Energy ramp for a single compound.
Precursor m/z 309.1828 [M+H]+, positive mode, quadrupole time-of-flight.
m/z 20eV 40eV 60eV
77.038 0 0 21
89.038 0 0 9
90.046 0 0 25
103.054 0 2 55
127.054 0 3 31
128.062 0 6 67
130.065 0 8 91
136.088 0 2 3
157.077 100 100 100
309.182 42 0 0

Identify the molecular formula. C17H20N6
Inferred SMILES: Cc1nc2n(n1)CC(NCc1ccc(-n3cccn3)cc1)CC2
Q: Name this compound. 2-methyl-N-{[4-(1H-pyrazol-1-yl)phenyl]methyl}-5H,6H,7H,8H-[1,2,4]triazolo[1,5-a]pyridin-6-amine
